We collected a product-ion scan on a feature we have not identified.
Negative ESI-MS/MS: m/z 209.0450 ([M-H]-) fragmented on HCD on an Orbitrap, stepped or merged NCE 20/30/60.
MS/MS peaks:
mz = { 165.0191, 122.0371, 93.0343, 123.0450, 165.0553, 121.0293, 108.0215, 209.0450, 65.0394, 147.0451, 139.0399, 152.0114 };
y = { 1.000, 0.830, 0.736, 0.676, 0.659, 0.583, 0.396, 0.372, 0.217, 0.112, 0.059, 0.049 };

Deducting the [M-H]- adduct from the precursor gives 209.0450 + 1.0073 = 210.0523 Da.
Candidate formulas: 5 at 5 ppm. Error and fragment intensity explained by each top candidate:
C5H11ClN4O3 +1.5 ppm, 4%
C8H12F2O2S -1.6 ppm, 87%
C10H10O5 -2.6 ppm, 100%
C6H6F4N4 -2.8 ppm, 4%
C11H11FOS +3.9 ppm, 18%
Evidence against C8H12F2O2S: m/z 147.0451 is matched only by C9H7O2- from C10H10O5.
Record: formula C10H10O5; mass accuracy -2.6 ppm; RDBE 6; chosen by fragment support.
Interpretation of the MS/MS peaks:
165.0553 C9H9O3-, loss of carbon dioxide (CO2)
165.0191 C8H5O4-, loss of C2H4O
123.0450 C7H7O2-, loss of C3H2O3
122.0371 C7H6O2-, loss of C3H3O3
93.0343 C6H5O-, loss of C4H4O4
Structure: CC1OC(=O)c2c(O)ccc(O)c2C1O (C10H10O5).
How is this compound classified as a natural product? Shikimates and Phenylpropanoids / Coumarins
